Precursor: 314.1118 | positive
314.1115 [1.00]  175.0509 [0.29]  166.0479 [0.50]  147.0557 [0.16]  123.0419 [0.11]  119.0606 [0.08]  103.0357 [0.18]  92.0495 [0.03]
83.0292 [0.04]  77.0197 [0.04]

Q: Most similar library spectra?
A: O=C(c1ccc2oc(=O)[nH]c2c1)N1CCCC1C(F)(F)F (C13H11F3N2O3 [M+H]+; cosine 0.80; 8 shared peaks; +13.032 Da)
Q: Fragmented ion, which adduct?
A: [M+H]+
Q: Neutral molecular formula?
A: C14H14F3N3O2
Q: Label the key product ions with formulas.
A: 175.0509 C9H7N2O2+, 166.0479 C6H7F3NO+, 147.0557 C8H7N2O+, 123.0419 C5H6F3+, 119.0606 C7H7N2+, 103.0357 C5H5F2+, 83.0292 C5H4F+, 77.0197 C3H3F2+
Q: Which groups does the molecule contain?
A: amide, benzene ring, pyrrolidine, imidazole, trifluoromethyl
Q: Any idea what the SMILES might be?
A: Cn1c(=O)[nH]c2ccc(C(=O)N3CCC(C(F)(F)F)C3)cc21
Q: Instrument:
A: Bruker timsTOF Pro 2
Q: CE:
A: stepped 20/40/60 eV
Q: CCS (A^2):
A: 169.9
